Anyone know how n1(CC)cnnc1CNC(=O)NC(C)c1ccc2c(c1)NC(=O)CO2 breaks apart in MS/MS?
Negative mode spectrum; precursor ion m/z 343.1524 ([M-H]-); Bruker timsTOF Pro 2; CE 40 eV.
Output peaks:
Tall (30-100%): 174.056 [C10H8NO2-]; 146.061 [C9H8NO-]; 191.084 [C10H11N2O2-]; 163.088 [C9H11N2O-]
Medium (5-30%): 97.052 [C3H5N4-]; 148.040 [C8H6NO2-]; 144.045 [C9H6NO-]; 189.069 [C10H9N2O2-]; 217.062 [C11H9N2O3-]; 246.088 [C12H12N3O3-]
Short (0-5%): 106.030 [C6H4NO-]
CCS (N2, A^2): 177.1
